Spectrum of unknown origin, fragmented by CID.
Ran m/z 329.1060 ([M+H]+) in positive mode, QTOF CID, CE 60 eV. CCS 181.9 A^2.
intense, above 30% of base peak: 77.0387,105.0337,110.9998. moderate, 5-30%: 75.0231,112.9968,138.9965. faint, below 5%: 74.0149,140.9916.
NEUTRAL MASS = 328.0979
DIAGNOSTIC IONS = 105.0337 = benzoyl; 77.0387 = phenyl
FORMULA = C18H17ClN2O2
GROUPS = amide, benzene ring, piperazine, aryl chloride
SMILES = O=C(c1ccccc1)N1CCN(C(=O)c2cccc(Cl)c2)CC1
NAME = 1-benzoyl-4-(3-chlorobenzoyl)piperazine
